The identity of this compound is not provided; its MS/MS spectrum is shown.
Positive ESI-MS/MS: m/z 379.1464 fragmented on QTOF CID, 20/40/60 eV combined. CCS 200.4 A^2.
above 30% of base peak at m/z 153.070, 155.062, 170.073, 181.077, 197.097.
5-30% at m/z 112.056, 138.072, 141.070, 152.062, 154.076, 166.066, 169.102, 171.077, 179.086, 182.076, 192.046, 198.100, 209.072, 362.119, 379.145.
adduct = [M+H]+
formula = C22H19FN2O3
smiles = CC(Oc1ccc(-c2ccccc2)cc1)C(=O)Nc1ccc(F)c(C(N)=O)c1
